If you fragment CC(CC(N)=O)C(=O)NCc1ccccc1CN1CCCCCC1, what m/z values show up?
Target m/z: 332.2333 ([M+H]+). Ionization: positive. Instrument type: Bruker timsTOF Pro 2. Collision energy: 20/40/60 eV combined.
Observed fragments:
  332.2342 1000
  146.0608 262
  216.1031 192
  120.0815 158
  93.0704 81
  202.1598 75
  105.0706 66
  91.0548 66
  233.1292 59
  118.0659 51
  119.0496 29
Ion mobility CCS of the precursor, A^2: 178.4
